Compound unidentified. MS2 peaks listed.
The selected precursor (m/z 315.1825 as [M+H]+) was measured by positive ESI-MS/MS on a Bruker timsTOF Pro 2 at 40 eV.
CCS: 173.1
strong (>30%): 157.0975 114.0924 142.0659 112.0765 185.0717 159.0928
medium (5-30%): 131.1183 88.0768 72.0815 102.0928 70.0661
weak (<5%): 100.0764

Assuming [M+H]+, what neutral mass results? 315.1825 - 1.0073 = 314.1752 Da.
10 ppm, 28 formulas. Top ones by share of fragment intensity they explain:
C14H23FN4O3 -0.6 ppm, 68%
C15H27N2O3P -2.2 ppm, 68%
C8H24FN8O2P +2.7 ppm, 98%
C17H22N4O2 +3.0 ppm, 98%
C10H19FN10O +7.9 ppm, 84%
Tied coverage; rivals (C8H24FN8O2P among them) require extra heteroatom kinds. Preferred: C17H22N4O2, +3.0 ppm, RDBE 9.
Fragment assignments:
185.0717 C11H9N2O+, loss of C6H14N2O
159.0928 C10H11N2+, loss of C7H12N2O2
157.0975 C7H13N2O2+, loss of C10H10N2
142.0659 C10H8N+, loss of C7H15N3O2
131.1183 C6H15N2O+, loss of C11H8N2O
114.0924 C6H12NO+, loss of C11H11N3O
112.0765 C6H10NO+, loss of C11H13N3O
88.0768 C4H10NO+, loss of C13H13N3O
72.0815 C4H10N+, loss of C13H13N3O2
Structural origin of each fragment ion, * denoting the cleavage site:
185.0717 *C(=O)NCc1ccc2ncccc2c1
159.0928 *NCc1ccc2ncccc2c1
157.0975 *C(=O)NCC1CN(C)CCO1
142.0659 *Cc1ccc2ncccc2c1
Answer: C17H22N4O2, CN1CCOC(CNC(=O)NCc2ccc3ncccc3c2)C1
